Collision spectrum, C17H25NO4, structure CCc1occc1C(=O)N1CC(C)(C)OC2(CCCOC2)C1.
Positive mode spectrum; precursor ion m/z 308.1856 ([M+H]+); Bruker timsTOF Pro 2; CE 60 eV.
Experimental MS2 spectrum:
strong, > 30 %: 123.044. medium, 5–30 %: 67.055, 80.026, 95.049, 97.065, 108.021. weak, ≤ 5 %: 79.054.
